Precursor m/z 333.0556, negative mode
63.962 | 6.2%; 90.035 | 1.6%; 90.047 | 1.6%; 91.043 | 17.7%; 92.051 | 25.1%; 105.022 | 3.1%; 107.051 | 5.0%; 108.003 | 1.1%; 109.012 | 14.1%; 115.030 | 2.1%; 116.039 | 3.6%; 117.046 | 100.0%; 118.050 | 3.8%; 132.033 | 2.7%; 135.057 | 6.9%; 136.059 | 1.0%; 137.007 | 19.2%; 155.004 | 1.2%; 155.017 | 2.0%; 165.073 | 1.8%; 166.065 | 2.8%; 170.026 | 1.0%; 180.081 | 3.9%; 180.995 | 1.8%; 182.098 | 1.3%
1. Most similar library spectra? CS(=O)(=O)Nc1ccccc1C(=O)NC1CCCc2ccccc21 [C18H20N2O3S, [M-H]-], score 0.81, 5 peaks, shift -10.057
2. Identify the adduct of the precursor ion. [M-H]-
3. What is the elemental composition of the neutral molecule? C15H14N2O5S
4. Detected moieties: carboxylic acid; amide; aniline nitrogen; sulfonamide; benzene ring
5. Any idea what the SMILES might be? Cc1ccc(C(=O)O)cc1S(=O)(=O)Nc1ccccc1C(N)=O
6. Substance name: 3-[(2-carbamoylphenyl)sulfamoyl]-4-methylbenzoic acid
7. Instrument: Bruker timsTOF Pro 2
8. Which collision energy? 60 eV
9. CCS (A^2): 170.9
